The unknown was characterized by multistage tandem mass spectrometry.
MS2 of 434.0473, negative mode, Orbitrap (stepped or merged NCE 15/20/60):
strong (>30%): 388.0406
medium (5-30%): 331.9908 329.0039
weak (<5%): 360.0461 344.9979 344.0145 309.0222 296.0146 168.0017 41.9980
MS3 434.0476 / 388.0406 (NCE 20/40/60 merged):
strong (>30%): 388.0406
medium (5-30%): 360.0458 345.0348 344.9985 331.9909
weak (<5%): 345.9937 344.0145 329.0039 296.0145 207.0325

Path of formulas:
C20H15Cl2FN3O3-, minus CH2O2 gives C19H13Cl2FN3O-
{"adduct": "[M+HCOO]-", "formula": "C19H14Cl2FN3O", "class": "Alkaloids and derivatives / Harmala alkaloids", "smiles": "c12cc(F)c(Cl)cc1[nH]c1c2CC(C)NC12C(=O)Nc1ccc(Cl)cc12", "name": "Cipargamin"}
